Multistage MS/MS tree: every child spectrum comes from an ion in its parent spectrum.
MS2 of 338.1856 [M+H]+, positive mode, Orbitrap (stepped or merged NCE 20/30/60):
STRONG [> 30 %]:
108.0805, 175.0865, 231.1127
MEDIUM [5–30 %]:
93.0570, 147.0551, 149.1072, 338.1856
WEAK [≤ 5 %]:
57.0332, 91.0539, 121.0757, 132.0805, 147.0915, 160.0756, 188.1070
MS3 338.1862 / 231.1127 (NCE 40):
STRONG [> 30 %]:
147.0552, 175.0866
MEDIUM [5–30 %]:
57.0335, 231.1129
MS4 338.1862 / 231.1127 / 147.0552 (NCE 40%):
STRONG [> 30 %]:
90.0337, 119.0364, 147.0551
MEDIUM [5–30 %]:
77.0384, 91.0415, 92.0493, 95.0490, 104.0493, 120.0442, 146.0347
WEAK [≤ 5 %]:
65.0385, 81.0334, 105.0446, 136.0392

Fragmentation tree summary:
C20H24N3O2+, minus C7H9N gives C13H15N2O2+, minus C5H8O gives C8H7N2O+
Question: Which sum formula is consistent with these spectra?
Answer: C20H23N3O2
Question: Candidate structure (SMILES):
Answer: CCC(=O)N1CCCc2ccc(NC(=O)Nc3cccc(C)c3)cc21
